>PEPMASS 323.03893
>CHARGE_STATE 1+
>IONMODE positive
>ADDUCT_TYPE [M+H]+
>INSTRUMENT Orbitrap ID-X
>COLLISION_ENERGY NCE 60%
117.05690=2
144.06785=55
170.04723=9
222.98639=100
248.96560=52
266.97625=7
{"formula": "C14H15BrN2O2", "groups": "carbamate; benzene ring; pyridine; aryl bromide", "smiles": "CC(C)(C)OC(=O)Nc1cnc2ccc(Br)cc2c1"}
